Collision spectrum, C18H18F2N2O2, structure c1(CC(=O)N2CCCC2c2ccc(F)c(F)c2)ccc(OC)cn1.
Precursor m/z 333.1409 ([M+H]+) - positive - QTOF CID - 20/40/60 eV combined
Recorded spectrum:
Tall (>30%) at m/z 150.0558 / 333.1429.
Medium (5-30%) at m/z 123.0687 / 127.0369 / 167.0676.
Short (<5%) at m/z 91.0419 / 118.0295 / 147.0611 / 151.0514 / 152.0440 / 165.0521.
CCS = 173.3
